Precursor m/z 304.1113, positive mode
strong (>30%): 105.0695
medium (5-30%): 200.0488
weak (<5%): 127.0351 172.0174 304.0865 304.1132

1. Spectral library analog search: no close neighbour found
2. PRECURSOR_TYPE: [M+H]+
3. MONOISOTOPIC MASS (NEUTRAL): 303.1041
4. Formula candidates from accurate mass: C15H17N3O2S (-0.4 ppm), C10H20F2NO5P (-2.3 ppm), C11H20ClF2NO4 (-2.9 ppm); 22 CHNOPSFCl formulas within 5 ppm
5. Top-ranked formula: C15H17N3O2S
6. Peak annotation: 200.0488 C7H10N3O2S+, 172.0174 C5H6N3O2S+, 105.0695 C8H9+
7. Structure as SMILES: CCOC(=O)c1cnc(SCc2ccc(C)cc2)nc1N
8. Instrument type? Orbitrap ID-X
9. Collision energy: NCE 30%
